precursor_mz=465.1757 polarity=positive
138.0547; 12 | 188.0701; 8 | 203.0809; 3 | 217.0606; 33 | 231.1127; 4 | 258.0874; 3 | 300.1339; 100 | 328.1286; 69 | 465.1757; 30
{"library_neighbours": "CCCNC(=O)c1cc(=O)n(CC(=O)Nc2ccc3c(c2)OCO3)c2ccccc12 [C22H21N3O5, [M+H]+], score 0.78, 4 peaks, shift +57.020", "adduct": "[M+H]+", "neutral_mass": "464.1696", "candidate_formulas": "C18H31F3O8S (-1.6 ppm), C24H24N4O6 (-2.5 ppm), C17H29N4O9P (+2.6 ppm), C18H28F4O9 (+3.2 ppm); 141 CHNOPSFCl formulas within 5 ppm", "formula": "C24H24N4O6", "smiles": "N1(C(=O)c2ccc3c(=O)n(CC)c(=O)[nH]c3c2)CCC(C(=O)Nc2ccc3c(c2)OCO3)CC1", "instrument": "Orbitrap ID-X", "collision_energy": "20% (normalized)"}
